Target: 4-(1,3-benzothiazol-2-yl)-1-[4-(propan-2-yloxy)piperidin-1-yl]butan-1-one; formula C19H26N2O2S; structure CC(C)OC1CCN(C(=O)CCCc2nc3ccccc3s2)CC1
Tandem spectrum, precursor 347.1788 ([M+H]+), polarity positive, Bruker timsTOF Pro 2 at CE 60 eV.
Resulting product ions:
Big peaks [over 30%] at m/z 176.053 [C10H10NS+], 148.022 [C8H6NS+].
Mid-size peaks [5 to 30%] at m/z 109.011, 162.038 [C9H8NS+], 204.048 [C11H10NOS+].
Small peaks [up to 5%] at m/z 136.022 [C7H6NS+], 150.037 [C8H8NS+], 143.074, 84.081 [C5H10N+].
